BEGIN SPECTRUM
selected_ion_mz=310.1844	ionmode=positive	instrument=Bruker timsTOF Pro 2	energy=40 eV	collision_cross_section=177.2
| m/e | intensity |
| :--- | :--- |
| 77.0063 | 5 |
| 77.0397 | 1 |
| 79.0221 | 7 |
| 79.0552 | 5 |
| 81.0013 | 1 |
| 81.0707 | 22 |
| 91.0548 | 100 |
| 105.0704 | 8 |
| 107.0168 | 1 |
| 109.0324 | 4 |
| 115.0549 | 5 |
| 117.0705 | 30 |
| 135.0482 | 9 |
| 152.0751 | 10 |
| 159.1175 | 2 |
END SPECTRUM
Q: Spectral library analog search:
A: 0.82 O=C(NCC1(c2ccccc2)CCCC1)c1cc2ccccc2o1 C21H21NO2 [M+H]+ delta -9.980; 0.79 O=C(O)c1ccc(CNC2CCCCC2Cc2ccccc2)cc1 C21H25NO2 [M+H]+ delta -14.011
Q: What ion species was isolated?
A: [M+H]+
Q: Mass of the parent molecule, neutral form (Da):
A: 309.1763
Q: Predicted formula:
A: C17H27NO2S
Q: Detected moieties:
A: sulfone, secondary amine, benzene ring
Q: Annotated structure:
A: CCS(=O)(=O)CC(C)NC1CCC(C)(c2ccccc2)C1
Q: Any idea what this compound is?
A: N-[1-(ethanesulfonyl)propan-2-yl]-3-methyl-3-phenylcyclopentan-1-amine
